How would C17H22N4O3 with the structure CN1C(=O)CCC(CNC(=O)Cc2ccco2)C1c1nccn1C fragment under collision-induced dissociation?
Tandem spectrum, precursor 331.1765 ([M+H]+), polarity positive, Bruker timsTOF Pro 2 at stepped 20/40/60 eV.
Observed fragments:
80.050 3 C5H6N+
81.034 3 C5H5O+
81.058 3 C5H7N+
83.061 13 C4H7N2+
95.061 11 C5H7N2+
96.081 28 C6H10N+
118.053 3 C7H6N2+
120.068 3 C7H8N2+
121.076 13 C7H9N2+
124.076 55 C7H10NO+
133.076 33 C8H9N2+
135.092 11 C8H11N2+
147.092 14 C9H11N2+
163.087 25 C9H11N2O+
175.087 19 C10H11N2O+
192.113 9 C10H14N3O+
194.129 28 C10H16N3O+
206.129 24 C11H16N3O+
300.135 29 C16H18N3O3+
331.177 100 C17H23N4O3+
CCS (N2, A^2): 175.2
